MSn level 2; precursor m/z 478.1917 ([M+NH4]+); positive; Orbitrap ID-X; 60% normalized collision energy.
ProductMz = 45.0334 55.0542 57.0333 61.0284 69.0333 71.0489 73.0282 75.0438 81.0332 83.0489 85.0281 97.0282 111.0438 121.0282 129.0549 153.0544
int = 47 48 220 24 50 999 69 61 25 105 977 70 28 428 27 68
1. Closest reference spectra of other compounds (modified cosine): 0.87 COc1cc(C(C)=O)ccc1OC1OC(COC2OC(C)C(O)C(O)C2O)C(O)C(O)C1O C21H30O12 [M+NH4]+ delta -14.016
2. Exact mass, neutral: 460.1581
3. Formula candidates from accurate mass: C20H28O12 (-0.4 ppm), C16H31Cl2FN6O2S (-2.5 ppm), C15H29ClF4N2O7 (-4.5 ppm), C19H27Cl2FN6O2 (+4.8 ppm), C14H24N10O6S (-4.8 ppm); 144 CHNOPSFCl formulas within 5 ppm
4. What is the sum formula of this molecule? C20H28O12
5. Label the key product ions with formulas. 121.0282 C7H5O2+; 85.0281 C4H5O2+; 83.0489 C5H7O+; 71.0489 C4H7O+; 57.0333 C3H5O+
6. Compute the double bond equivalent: 7
7. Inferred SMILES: COC(=O)c1ccccc1OC1OC(CO)C(O)C(O)C1OC1OC(C)C(O)C(O)C1O
